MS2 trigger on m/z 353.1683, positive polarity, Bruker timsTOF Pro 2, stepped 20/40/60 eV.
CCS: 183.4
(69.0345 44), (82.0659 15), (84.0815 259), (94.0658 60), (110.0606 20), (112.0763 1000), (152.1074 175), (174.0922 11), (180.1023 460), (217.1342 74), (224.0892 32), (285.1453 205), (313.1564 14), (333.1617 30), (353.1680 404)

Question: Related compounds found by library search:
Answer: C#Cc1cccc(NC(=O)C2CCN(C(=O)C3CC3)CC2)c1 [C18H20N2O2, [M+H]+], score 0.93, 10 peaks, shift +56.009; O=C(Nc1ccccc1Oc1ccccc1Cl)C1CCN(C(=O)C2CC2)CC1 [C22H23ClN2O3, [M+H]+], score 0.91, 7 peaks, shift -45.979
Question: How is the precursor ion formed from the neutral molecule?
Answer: [M+H]+
Question: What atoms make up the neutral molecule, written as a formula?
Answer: C18H22F2N2O3
Question: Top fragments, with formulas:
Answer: 180.1023 C10H14NO2+, 112.0763 C6H10NO+, 84.0815 C5H10N+
Question: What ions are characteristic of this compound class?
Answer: 84.0815 = tetrahydropyridinium (piperidine type)
Question: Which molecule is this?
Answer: 1-cyclopropanecarbonyl-N-[3-(difluoromethoxy)-4-methylphenyl]piperidine-4-carboxamide
Question: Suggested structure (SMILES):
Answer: Cc1ccc(NC(=O)C2CCN(C(=O)C3CC3)CC2)cc1OC(F)F
